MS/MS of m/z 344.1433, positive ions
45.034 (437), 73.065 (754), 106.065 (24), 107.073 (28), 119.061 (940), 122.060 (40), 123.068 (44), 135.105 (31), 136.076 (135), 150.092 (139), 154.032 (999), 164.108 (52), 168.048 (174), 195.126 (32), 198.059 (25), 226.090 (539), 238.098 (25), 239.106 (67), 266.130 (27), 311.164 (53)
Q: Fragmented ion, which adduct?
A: [M+H]+
Q: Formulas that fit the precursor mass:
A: C13H24F3N3S2 (-1.0 ppm), C9H23FN7O2PS (+1.4 ppm), C15H22FN3O3S (-1.7 ppm), C18H21N3O2S (+1.7 ppm), C16H26NO3PS (-3.1 ppm); 28 CHNOPSFCl formulas within 5 ppm
Q: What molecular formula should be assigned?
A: C18H21N3O2S
Q: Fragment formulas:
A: 226.090 C11H16NO2S+, 168.048 C8H10NOS+, 154.032 C7H8NOS+, 150.092 C9H12NO+, 136.076 C8H10NO+, 119.061 C7H7N2+, 73.065 C4H9O+, 45.034 C2H5O+
Q: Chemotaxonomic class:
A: Benzimidazoles
Q: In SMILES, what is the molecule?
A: COCCCOc1ccnc(CSc2nc3ccccc3[nH]2)c1C
Q: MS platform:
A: Orbitrap ID-X
Q: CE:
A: 45% (normalized)
